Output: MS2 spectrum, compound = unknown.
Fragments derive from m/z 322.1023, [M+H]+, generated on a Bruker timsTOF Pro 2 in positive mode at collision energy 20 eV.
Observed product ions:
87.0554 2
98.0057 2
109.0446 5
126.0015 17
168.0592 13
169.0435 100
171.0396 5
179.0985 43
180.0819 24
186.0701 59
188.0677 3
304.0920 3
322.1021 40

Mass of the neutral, [M+H]+ basis: 322.1023 - 1.0073 = 321.0950 Da
Mass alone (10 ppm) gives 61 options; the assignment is C15H16FN3O2S, error +0.9 ppm, RDBE 9.
Consistent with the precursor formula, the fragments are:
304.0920 C15H15FN3OS+, loss of water (H2O)
180.0819 C10H11FNO+, loss of C5H6N2OS
179.0985 C10H12FN2+, loss of C5H5NO2S
169.0435 C7H9N2OS+, loss of C8H8FNO
168.0592 C7H10N3S+, loss of C8H7FO2
109.0446 C7H6F+, loss of C8H11N3O2S; fluorobenzyl
Observed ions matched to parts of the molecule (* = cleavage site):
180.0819 *CCNC(=O)Cc1ccc(F)cc1
169.0435 *CCNC(=O)c1cnc(C)s1
109.0446 *Cc1ccc(F)cc1
We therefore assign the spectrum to Cc1ncc(C(=O)NCCNC(=O)Cc2ccc(F)cc2)s1, a compound of formula C15H16FN3O2S.
